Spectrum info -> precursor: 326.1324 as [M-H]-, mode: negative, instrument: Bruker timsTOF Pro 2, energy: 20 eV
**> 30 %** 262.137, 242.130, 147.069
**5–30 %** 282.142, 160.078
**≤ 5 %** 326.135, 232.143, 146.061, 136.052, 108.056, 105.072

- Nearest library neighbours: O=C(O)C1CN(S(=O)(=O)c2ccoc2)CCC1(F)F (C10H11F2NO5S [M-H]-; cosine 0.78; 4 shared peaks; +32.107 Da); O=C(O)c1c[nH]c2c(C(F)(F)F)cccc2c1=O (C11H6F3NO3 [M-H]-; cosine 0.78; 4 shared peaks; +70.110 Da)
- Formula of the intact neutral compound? C15H19F2N3O3
- Formula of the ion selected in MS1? C15H18F2N3O3-
- Neutral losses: CO2 (carbon dioxide) to 282.142
- Structure, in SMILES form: Cn1nccc1C(NC(=O)CC12CCCCC1C2(F)F)C(=O)O
